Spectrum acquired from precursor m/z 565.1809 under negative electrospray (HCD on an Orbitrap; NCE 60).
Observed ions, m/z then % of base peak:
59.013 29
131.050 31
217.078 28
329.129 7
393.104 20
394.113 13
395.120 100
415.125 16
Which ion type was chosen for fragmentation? [M+HCOO]-
Molecular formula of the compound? C26H27F3N2O6
SMILES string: CC(C)(CO)c1cc2cc(NC(=O)C3(c4ccc5c(c4)OC(F)(F)O5)CC3)c(F)cc2n1CC(O)CO
Library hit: Tezacaftor
